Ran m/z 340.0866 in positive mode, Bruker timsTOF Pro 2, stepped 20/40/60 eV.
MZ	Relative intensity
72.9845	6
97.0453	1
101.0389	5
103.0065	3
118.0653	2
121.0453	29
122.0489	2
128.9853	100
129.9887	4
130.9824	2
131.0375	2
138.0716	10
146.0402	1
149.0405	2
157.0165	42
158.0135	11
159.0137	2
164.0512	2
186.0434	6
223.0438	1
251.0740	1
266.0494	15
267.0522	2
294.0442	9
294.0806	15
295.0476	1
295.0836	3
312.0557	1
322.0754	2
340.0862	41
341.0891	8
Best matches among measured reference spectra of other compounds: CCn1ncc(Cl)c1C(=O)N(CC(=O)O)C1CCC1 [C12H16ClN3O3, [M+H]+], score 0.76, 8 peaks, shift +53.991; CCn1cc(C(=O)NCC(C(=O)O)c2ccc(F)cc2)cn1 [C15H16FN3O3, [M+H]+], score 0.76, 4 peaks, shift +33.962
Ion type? [M+H]+
Formulas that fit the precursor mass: C15H15ClFN3O3 (+2.1 ppm), C13H17ClF3N3S (+2.8 ppm), C12H19ClFN3O3S (-7.8 ppm); 91 CHNOPSFCl formulas within 10 ppm
Formula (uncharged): C15H15ClFN3O3
What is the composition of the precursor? C15H16ClFN3O3+
Which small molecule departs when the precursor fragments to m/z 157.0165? C9H10FNO2
Write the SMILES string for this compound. CCn1ncc(Cl)c1C(=O)NCC(C(=O)O)c1ccc(F)cc1
